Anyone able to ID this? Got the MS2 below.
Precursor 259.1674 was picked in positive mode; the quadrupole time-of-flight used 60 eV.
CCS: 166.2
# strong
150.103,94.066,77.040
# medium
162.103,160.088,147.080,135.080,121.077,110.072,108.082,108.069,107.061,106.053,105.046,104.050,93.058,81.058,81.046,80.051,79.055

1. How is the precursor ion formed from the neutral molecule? [M+H]+
2. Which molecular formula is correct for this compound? C13H18N6
3. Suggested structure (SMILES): CCc1cc(C)nc(N2CC(c3n[nH]c(C)n3)C2)n1
